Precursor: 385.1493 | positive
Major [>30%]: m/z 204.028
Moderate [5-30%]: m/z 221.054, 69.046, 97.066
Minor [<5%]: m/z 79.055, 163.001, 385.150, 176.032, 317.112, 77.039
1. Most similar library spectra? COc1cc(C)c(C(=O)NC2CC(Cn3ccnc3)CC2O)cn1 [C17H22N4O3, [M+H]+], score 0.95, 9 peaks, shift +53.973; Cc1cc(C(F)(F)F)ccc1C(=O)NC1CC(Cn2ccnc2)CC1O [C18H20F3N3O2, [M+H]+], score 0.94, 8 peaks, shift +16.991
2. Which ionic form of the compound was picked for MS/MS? [M+H]+
3. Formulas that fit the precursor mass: C21H27Cl2FO (-0.7 ppm), C17H19F3N4O3 (+2.9 ppm), C17H31ClFO2PS (-9.0 ppm); 120 CHNOPSFCl formulas within 10 ppm
4. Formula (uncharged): C17H19F3N4O3
5. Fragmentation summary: 221.054 C8H8F3N2O2+, 204.028 C8H5F3NO2+, 97.066 C6H9O+, 69.046 C3H5N2+
6. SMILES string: COc1ncc(C(=O)NC2CC(Cn3ccnc3)CC2O)cc1C(F)(F)F
7. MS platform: Bruker timsTOF Pro 2
8. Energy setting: 40 eV
9. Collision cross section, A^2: 197.1
